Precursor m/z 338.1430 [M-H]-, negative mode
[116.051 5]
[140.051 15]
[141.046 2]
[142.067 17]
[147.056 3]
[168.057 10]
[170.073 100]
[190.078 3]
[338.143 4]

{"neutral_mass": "339.1495", "candidate_formulas": "C18H18FN5O (+2.2 ppm), C11H26N5O3PS (+2.6 ppm), C14H23F2NO6 (+2.7 ppm), C14H26FNO5S (-3.8 ppm), C11H23FN5O4P (+9.2 ppm); 42 CHNOPSFCl formulas within 10 ppm", "formula": "C18H18FN5O", "precursor_ion": "C18H17FN5O-", "fragments": "170.073 C10H8N3-, 168.057 C10H6N3-, 142.067 C10H8N-, 140.051 C10H6N-", "smiles": "CC(NC(=O)Nc1ccnn1Cc1ccccc1F)c1ccncc1", "instrument": "Bruker timsTOF Pro 2", "collision_energy": "20/40/60 eV combined", "ccs": "181.4"}
